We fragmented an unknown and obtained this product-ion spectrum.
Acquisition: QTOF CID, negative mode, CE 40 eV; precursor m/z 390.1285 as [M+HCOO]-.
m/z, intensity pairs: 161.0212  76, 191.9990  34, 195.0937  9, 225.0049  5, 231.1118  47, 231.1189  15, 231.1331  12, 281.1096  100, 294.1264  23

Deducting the [M+HCOO]- adduct from the precursor gives 390.1285 - 44.9982 = 345.1303 Da.
How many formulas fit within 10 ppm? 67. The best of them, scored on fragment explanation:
C15H18F3N3O3 +0.8 ppm, 100%
C13H15N9O3 +1.5 ppm, 100%
C11H17F2N9S +2.1 ppm, 100%
C18H17F2N3O2 +4.1 ppm, 100%
Same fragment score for C15H18F3N3O3 and C13H15N9O3; reported formula C15H18F3N3O3 (error +0.8 ppm, RDBE 7).
Annotated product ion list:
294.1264 C14H17FN3O3-, loss of C2H2F2O2
281.1096 C14H15F2N2O2-, loss of C2H4FNO3
231.1118 C11H14F3N2-, loss of C5H5NO5
Putative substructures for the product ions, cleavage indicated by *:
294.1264 *Oc1ccc(C(=O)N2CCCCC2CNC(N)=O)c(F)c1
Spectrum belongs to ({1-[4-(difluoromethoxy)-2-fluorobenzoyl]piperidin-2-yl}methyl)urea (C15H18F3N3O3); structure given as NC(=O)NCC1CCCCN1C(=O)c1ccc(OC(F)F)cc1F.
